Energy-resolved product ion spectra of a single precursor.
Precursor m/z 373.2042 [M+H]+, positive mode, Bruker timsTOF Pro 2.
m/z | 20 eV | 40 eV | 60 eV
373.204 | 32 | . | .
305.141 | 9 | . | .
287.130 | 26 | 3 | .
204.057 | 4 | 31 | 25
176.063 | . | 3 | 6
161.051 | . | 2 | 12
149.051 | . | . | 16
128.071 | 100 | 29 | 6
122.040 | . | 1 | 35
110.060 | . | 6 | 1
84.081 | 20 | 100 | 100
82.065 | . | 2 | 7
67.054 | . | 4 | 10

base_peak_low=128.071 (C6H10NO2+); base_peak_high=84.081 (C5H10N+)
1. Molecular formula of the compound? C20H25FN4O2
2. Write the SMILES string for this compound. c1cccc(F)c1-n1cc(NC(=O)N2CCC(OC3CCCC3)CC2)cn1
